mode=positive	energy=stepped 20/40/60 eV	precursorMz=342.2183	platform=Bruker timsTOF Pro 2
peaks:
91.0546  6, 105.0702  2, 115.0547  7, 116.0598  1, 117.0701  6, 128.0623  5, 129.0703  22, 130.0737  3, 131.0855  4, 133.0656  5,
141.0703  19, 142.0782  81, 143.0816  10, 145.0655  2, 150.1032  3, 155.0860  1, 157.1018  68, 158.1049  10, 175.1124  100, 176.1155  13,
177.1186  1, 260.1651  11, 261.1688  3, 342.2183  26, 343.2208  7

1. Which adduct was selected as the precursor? [M+H]+
2. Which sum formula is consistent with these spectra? C20H27N3O2
3. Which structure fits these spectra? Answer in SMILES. CCC(C)(C)c1ccccc1C(=O)NC1CCOC1c1cnn(C)c1
